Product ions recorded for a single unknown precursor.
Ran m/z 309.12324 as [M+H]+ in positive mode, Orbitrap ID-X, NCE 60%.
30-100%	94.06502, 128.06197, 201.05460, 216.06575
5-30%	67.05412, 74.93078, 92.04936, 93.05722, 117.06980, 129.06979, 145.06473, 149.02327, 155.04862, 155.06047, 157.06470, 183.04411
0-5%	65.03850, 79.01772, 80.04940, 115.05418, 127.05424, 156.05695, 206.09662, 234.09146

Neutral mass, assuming [M+H]+: 309.12324 - 1.0073 = 308.1160 Da.
With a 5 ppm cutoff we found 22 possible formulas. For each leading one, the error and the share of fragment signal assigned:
C18H16N2O3 -0.4 ppm, 96%
C9H18FN6O3P -0.8 ppm, 95%
C8H14F2N8O3 +0.9 ppm, 95%
Tied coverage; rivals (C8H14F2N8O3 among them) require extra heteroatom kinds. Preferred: C18H16N2O3, -0.4 ppm, RDBE 12.
What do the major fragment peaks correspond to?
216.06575 C12H10NO3+, loss of C6H7N
201.05460 C12H9O3+, loss of C6H8N2
157.06470 C11H9O+, loss of C7H8N2O2
145.06473 C10H9O+, loss of C8H8N2O2
129.06979 C10H9+, loss of C8H8N2O3
128.06197 C10H8+, loss of C8H9N2O3
94.06502 C6H8N+, loss of C12H9NO3
Everything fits O=C(O)c1cccc(-c2ccc(CNCc3cccnc3)o2)c1, a C18H16N2O3 molecule.
